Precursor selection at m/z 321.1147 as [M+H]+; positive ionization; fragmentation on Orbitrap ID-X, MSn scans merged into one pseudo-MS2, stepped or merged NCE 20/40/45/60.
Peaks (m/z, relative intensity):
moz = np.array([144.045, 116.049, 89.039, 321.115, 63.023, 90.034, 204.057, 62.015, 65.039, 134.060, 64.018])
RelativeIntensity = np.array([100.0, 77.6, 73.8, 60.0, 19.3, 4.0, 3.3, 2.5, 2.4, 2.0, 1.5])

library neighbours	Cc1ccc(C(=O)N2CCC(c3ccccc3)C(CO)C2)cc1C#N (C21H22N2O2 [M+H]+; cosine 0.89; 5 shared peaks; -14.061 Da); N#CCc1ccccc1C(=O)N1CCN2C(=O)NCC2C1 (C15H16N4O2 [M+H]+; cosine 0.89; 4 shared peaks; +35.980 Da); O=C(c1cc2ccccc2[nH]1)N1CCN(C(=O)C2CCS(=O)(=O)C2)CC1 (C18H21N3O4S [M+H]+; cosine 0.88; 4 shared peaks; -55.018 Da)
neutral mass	320.1073
candidate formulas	C18H13FN4O (+0.3 ppm), C11H21N4O3PS (+0.7 ppm), C10H23ClFN2O4P (+1.9 ppm); 31 CHNOPSFCl formulas within 5 ppm
formula	C18H13FN4O
fragments	204.057 C10H7FN3O+, 144.045 C9H6NO+, 116.049 C8H6N+, 89.039 C7H5+
rdbe	14
groups	amide; nitrile; benzene ring; pyrazole; aryl fluoride
name	3-cyano-N-[3-(2-fluorophenyl)-1H-pyrazol-4-yl]-2-methylbenzamide
smiles	Cc1c(C#N)cccc1C(=O)Nc1cn[nH]c1-c1ccccc1F
